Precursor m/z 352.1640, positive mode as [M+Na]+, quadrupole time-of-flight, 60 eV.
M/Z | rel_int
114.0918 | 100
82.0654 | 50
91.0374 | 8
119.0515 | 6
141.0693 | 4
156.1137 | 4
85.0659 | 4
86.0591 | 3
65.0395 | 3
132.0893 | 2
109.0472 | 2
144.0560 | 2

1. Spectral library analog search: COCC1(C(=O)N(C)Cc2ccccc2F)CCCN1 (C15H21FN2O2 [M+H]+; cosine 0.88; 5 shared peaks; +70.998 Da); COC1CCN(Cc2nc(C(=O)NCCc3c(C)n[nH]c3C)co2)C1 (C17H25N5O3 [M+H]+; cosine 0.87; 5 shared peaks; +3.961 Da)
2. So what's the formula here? C18H23N3O3
3. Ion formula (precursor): C18H23N3NaO3+
4. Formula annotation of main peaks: 114.0918 C6H12NO+, 86.0591 C4H8NO+, 85.0659 C5H9O+, 82.0654 C5H8N+
5. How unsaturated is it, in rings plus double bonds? 9
6. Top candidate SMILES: CNC(=O)C1(COC)CCCN1Cc1cc(-c2ccccc2)on1
